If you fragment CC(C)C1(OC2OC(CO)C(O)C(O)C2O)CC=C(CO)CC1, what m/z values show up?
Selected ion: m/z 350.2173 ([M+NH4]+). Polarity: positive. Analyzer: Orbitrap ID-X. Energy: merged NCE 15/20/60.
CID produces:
mz=79.054, ab=25.7 / mz=85.028, ab=14.5 / mz=93.070, ab=26.7 / mz=107.085, ab=19.2 / mz=135.117, ab=100.0 / mz=145.050, ab=14.2 / mz=153.128, ab=15.2 / mz=163.060, ab=9.5
